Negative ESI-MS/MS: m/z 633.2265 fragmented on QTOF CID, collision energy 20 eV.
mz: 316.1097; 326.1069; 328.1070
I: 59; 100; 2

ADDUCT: [2M-H]-
FORMULA: C16H16FN3O3
RDBE: 10
